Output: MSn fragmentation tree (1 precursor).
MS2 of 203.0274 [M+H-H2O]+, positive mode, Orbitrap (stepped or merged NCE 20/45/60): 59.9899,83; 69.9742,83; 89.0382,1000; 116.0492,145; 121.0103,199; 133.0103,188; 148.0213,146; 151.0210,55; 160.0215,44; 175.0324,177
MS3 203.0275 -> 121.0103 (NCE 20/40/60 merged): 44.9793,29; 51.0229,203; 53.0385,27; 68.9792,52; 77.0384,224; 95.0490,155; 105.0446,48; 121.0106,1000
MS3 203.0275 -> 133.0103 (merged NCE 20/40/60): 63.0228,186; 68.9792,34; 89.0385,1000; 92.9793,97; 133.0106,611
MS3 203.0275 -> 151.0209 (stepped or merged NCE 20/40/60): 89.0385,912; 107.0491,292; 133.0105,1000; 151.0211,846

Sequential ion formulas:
C10H7N2OS+ -(C2N2)-> C8H7OS+
Formula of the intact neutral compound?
C10H8N2O2S
SMILES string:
c1(-c2sc(N)nc2C(=O)O)ccccc1
